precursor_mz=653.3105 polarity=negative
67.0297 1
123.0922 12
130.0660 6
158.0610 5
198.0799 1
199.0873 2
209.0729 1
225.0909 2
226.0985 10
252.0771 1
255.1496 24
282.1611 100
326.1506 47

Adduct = [2M-H]-
Formula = C18H21N3O3
Fragments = 326.1506 C18H20N3O3-; 282.1611 C17H20N3O-; 255.1496 C16H19N2O-; 226.0985 C13H12N3O-; 158.0610 C10H8NO-; 130.0660 C9H8N-; 123.0922 C7H11N2-
Smiles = CC(C)(C)n1cc(C(=O)N2Cc3ccccc3CC2C(=O)O)cn1
Name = 2-(1-tert-butyl-1H-pyrazole-4-carbonyl)-1,2,3,4-tetrahydroisoquinoline-3-carboxylic acid
Instrument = Bruker timsTOF Pro 2
Collision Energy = 60 eV
Ccs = 250.7
